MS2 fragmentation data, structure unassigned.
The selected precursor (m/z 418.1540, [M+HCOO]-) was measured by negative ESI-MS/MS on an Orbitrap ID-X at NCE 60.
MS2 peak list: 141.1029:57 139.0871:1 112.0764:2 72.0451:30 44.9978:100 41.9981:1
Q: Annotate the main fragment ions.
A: 141.1029 C7H13N2O-; 72.0451 C3H6NO-
Q: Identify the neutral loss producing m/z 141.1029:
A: C14H12ClNO3
Q: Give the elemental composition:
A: C20H24ClN3O2
Q: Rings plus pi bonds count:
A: 10
Q: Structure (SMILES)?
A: CNC(=O)C1CCCN(C(=O)NC(C)c2ccc(Cl)c3ccccc23)C1
